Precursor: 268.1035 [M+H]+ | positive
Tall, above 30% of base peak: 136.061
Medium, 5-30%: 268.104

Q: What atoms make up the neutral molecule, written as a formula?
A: C10H13N5O4
Q: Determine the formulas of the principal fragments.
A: 136.061 C5H6N5+
Q: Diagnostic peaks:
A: 136.061 = protonated adenine
Q: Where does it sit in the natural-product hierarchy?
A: Carbohydrates > Nucleosides
Q: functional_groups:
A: alcohol, imidazole, pyrimidine
Q: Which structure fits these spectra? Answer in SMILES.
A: Nc1ncnc2c1ncn2C1OC(CO)C(O)C1O
Q: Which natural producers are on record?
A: Crocus sativus, Ophiocordyceps sinensis, among others
Q: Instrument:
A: Orbitrap ID-X
Q: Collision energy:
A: NCE 20%
